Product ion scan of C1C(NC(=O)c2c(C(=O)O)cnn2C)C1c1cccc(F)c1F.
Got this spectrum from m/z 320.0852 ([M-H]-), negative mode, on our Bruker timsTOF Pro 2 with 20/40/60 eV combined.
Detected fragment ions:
<x>320.0860 276.0957 256.0894 229.0784 174.0368 146.0410 113.0209 81.0457</x>
<y>94 100 76 50 46 14 16 22</y>
<annotation>"C15H12F2N3O3-" "C14H12F2N3O-" "C14H11FN3O-" "" "" "C9H5FN-" "C6H3F2-" "C4H5N2-"</annotation>
CCS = 173.8
